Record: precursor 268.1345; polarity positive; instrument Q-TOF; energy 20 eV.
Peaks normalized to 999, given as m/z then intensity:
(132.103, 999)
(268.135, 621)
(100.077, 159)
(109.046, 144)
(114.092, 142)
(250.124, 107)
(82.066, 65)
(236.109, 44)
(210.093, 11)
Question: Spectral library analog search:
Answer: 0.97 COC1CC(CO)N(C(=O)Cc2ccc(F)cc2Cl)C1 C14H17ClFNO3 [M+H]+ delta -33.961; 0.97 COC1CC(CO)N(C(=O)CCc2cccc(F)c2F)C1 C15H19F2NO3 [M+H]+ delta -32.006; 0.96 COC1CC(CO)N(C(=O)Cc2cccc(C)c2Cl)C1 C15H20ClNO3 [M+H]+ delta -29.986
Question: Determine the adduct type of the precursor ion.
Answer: [M+H]+
Question: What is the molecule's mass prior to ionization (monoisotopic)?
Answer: 267.1271
Question: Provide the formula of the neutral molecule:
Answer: C14H18FNO3
Question: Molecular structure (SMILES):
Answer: c1cccc(F)c1CC(=O)N1CC(OC)CC1CO
